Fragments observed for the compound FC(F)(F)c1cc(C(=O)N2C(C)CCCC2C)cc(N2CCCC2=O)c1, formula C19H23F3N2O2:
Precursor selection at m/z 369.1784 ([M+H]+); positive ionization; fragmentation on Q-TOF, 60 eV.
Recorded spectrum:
131.074 [6]
172.038 [18]
180.063 [10]
186.017 [7]
200.032 [14]
200.069 [12]
228.064 [100]
256.059 [34]
Collision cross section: 188.7
